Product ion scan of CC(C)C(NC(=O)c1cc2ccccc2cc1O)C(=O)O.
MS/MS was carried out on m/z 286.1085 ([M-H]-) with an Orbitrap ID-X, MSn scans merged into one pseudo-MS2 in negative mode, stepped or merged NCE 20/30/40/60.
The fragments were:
BIG PEAKS: [143.0495 242.1173]
MID-SIZE PEAKS: [115.0549 286.1065 171.0444 173.0599]
